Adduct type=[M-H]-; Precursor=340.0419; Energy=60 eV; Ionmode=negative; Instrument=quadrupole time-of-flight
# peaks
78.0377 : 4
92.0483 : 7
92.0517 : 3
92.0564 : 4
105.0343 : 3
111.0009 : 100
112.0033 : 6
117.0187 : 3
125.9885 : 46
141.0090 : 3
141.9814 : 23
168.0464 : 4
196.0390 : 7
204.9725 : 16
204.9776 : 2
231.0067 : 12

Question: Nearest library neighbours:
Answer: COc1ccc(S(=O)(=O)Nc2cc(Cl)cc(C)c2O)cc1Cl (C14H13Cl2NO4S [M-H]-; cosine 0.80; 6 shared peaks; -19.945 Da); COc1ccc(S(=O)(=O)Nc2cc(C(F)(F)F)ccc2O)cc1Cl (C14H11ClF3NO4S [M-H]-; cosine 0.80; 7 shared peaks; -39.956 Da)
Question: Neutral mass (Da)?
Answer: 341.0489
Question: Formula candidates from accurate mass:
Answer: C15H16ClNO4S (+0.9 ppm), C19H5F2N5 (-6.2 ppm), C10H16FN3O5S2 (-6.9 ppm), C9H14F2N5O3PS (-9.2 ppm); 104 CHNOPSFCl formulas within 10 ppm
Question: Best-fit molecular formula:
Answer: C15H16ClNO4S
Question: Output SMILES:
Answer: CCOc1ccccc1NS(=O)(=O)c1ccc(Cl)c(OC)c1
